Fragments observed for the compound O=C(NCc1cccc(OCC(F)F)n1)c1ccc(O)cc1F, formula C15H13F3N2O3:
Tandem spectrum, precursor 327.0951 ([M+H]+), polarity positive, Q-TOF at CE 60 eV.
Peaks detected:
mass = 79.0420 | relInt = 54; mass = 80.0492 | relInt = 72; mass = 83.0292 | relInt = 507; mass = 107.0368 | relInt = 62; mass = 108.0444 | relInt = 51; mass = 109.0448 | relInt = 58; mass = 111.0244 | relInt = 223; mass = 121.0526 | relInt = 24; mass = 139.0196 | relInt = 999; mass = 172.0575 | relInt = 129
